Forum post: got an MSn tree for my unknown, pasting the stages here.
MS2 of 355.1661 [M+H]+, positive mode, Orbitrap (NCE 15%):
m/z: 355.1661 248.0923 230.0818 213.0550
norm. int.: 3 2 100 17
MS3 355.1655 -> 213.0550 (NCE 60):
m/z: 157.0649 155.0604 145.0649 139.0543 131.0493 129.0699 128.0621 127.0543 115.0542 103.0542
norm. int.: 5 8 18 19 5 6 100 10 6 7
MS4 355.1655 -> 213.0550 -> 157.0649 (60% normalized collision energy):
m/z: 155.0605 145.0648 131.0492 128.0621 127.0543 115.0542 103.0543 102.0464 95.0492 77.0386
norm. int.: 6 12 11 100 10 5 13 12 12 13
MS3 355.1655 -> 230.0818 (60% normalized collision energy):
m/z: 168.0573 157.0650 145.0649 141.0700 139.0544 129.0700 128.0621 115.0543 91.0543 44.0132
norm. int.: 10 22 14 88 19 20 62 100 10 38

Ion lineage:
C20H23N2O4+ -(C7H14N2O)-> C13H9O3+ -(C2O2)-> C11H9O+
C20H23N2O4+ -(C7H11NO)-> C13H12NO3+
Formula	C20H22N2O4
Class	Benzenoids > Benzene and substituted derivatives > Biphenyls and derivatives
Smiles	NC(=O)c1cccc(-c2cc(OC(=O)NC3CCCCC3)ccc2O)c1
